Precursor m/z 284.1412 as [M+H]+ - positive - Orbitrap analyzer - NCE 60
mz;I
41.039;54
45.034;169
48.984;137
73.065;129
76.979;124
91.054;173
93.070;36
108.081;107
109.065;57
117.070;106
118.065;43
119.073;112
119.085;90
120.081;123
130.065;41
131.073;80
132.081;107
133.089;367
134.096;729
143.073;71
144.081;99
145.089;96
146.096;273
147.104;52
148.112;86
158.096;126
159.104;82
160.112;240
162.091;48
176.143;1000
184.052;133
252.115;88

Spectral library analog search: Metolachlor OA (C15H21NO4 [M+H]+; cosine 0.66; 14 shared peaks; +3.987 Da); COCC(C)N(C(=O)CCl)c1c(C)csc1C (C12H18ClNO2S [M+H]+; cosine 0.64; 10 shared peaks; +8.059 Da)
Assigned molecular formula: C15H22ClNO2
Assign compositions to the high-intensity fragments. 176.143 C12H18N+; 160.112 C11H14N+; 146.096 C10H12N+; 134.096 C9H12N+; 133.089 C9H11N+
Do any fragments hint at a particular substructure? 91.054 = benzyl/tropylium
Sum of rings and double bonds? 5
Superclass/class: Benzenoids > Benzene and substituted derivatives > Anilides
Anyone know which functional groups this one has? amide; methoxy; benzene ring
Compound: S-Metolachlor
Elucidated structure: CCc1cccc(C)c1N(C(=O)CCl)C(C)COC
